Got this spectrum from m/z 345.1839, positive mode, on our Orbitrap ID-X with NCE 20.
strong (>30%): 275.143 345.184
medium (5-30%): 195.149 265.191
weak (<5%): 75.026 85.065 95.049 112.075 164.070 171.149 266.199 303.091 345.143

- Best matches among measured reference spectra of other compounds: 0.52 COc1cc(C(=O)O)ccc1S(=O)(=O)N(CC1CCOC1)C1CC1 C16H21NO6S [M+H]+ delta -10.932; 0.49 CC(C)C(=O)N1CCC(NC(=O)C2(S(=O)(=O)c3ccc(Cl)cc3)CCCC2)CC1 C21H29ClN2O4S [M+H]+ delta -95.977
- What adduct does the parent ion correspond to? [M+H]+
- Determine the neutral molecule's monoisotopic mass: 344.1770
- Neutral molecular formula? C16H28N2O4S
- Major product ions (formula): 275.143 C12H23N2O3S+, 265.191 C15H25N2O2+, 195.149 C11H19N2O+
- Inferred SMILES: CC(C)C(=O)N1CCCN(C(=O)C2(S(C)(=O)=O)CCCC2)CC1
